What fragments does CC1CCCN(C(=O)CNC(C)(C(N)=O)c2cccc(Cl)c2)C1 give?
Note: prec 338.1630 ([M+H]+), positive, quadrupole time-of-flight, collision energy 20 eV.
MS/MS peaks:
293.142 100 C16H22ClN2O+
157.134 50 C8H17N2O+
338.163 24 C17H25ClN3O2+
100.112 5 C6H14N+
182.037 5 C9H9ClNO+
154.043 3 C8H9ClN+
CCS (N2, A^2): 180.1
